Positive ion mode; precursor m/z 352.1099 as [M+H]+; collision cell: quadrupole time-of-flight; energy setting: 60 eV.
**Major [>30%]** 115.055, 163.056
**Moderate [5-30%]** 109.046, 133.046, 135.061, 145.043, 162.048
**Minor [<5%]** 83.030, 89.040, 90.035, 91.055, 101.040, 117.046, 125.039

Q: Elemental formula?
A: C19H14FN3O3
Q: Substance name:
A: N-[(5-fluoro-3-methyl-1-benzofuran-2-yl)methyl]-4-oxo-3,4-dihydroquinazoline-2-carboxamide
Q: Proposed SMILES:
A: Cc1c(CNC(=O)c2nc3ccccc3c(=O)[nH]2)oc2ccc(F)cc12
